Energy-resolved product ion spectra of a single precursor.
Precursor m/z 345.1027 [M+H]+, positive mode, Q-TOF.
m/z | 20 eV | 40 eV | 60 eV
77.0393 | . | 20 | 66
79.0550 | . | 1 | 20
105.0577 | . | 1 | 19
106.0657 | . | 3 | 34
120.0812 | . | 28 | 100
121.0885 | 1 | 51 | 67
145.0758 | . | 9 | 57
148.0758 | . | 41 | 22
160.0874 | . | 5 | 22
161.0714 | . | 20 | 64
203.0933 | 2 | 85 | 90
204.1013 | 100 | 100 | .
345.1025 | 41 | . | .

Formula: C16H16N4O3S
Smiles: CN(C)c1cccc(-c2nnc(NS(=O)(=O)c3ccccc3)o2)c1
